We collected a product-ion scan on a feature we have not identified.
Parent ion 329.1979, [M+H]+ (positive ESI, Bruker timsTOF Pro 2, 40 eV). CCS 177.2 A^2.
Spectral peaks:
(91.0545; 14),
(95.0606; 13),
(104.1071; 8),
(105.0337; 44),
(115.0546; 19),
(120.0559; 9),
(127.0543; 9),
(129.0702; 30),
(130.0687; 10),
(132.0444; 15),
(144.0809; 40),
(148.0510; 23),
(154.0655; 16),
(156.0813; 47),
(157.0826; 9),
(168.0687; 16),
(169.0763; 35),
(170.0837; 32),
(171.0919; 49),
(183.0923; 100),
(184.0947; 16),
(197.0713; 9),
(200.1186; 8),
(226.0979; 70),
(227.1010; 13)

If [M+H]+ is correct, the neutral compound is 329.1979 - 1.0073 = 328.1906 Da.
My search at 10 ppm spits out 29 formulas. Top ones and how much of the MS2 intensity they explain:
C9H26FN8O2P +1.8 ppm, 67%
C18H24N4O2 +2.1 ppm, 93%
C10H28N6O4S +4.1 ppm, 54%
C11H21FN10O +6.8 ppm, 73%
Top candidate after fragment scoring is C18H24N4O2 at +2.1 ppm with RDBE 9.
Product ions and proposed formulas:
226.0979 C13H12N3O+, loss of C5H13NO
183.0923 C12H11N2+, loss of C6H14N2O2
171.0919 C11H11N2+, loss of C7H14N2O2
170.0837 C11H10N2+, loss of C7H15N2O2
169.0763 C11H9N2+, loss of C7H16N2O2
156.0813 C11H10N+, loss of C7H15N3O2
144.0809 C10H10N+, loss of C8H15N3O2
Match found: C18H24N4O2 / CCC(COC)NC(=O)N1CCc2[nH]cnc2C1c1ccccc1
